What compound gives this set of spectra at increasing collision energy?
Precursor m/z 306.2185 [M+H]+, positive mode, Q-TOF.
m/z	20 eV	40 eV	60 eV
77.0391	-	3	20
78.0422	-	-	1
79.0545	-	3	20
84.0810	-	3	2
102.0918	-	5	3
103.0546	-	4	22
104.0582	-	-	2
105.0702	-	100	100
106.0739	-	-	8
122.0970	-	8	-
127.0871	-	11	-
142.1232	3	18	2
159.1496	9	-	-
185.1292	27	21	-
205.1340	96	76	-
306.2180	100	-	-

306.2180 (C17H28N3O2+) dominates at low energy and 105.0702 (C8H9+) at high energy.
{"formula": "C17H27N3O2", "name": "1-[2-(3-methylmorpholin-4-yl)propyl]-3-(2-phenylethyl)urea", "smiles": "CC(CNC(=O)NCCc1ccccc1)N1CCOCC1C"}
